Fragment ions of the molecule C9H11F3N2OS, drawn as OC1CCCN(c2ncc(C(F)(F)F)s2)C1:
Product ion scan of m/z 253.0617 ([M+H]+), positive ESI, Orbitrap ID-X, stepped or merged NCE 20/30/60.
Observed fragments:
55.054 <0.06>
65.038 <0.02>
67.054 <0.08>
124.986 <0.02>
126.982 <0.03>
153.993 <0.07>
167.001 <0.05>
169.004 <0.02>
180.009 <0.14>
181.004 <0.16>
193.004 <0.02>
196.999 <0.08>
207.020 <0.35>
235.051 <0.87>
253.062 <1.00>
